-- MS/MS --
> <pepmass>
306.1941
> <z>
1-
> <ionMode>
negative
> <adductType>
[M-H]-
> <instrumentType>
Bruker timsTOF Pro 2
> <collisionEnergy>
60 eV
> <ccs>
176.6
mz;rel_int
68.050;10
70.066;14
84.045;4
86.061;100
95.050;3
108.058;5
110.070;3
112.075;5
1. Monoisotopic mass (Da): 307.2008
2. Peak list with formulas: 86.061 C4H8NO-; 70.066 C4H8N-; 68.050 C4H6N-
3. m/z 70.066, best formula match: C4H8N-
4. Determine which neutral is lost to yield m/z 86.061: C11H16N4O
5. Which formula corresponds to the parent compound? C15H25N5O2
6. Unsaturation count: 6
7. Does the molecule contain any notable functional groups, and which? amide; urea; pyrazole
8. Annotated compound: 4-butanoyl-N-(1,3-dimethyl-1H-pyrazol-5-yl)-1,4-diazepane-1-carboxamide
9. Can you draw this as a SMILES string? CCCC(=O)N1CCCN(C(=O)Nc2cc(C)nn2C)CC1
